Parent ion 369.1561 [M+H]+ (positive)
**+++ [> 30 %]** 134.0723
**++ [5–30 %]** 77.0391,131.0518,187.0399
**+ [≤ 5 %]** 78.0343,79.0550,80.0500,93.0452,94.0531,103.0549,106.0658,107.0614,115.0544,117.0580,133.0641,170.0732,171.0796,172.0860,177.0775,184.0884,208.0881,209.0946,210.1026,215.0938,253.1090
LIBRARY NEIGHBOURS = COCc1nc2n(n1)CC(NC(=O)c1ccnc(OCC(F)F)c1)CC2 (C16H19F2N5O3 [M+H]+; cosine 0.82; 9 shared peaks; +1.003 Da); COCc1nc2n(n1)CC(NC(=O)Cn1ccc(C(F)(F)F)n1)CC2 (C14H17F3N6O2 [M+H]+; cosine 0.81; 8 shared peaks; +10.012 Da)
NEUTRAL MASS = 368.1485
FORMULA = C19H20N4O4
PRECURSOR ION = C19H21N4O4+
GROUPS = amide; methoxy; benzene ring; furan
NAME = N-[2-(methoxymethyl)-5H,6H,7H,8H-[1,2,4]triazolo[1,5-a]pyridin-6-yl]-5-phenoxyfuran-2-carboxamide
SMILES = COCc1nc2n(n1)CC(NC(=O)c1ccc(Oc3ccccc3)o1)CC2
INSTRUMENT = Bruker timsTOF Pro 2
COLLISION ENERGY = 60 eV
CCS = 196.2
